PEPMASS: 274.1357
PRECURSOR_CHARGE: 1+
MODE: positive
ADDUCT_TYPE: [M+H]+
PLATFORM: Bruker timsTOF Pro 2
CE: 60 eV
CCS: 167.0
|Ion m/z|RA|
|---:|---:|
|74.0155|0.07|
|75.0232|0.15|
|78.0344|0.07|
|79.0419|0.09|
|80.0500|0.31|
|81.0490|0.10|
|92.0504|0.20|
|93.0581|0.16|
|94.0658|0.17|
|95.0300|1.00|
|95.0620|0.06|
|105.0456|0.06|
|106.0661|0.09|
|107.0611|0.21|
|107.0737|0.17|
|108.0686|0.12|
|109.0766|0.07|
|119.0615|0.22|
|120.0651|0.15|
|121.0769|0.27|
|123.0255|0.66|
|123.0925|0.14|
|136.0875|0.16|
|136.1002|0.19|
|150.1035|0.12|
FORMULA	C15H16FN3O
SMILES	O=C(NCc1ccnc(N(C)C)c1)c1ccc(F)cc1
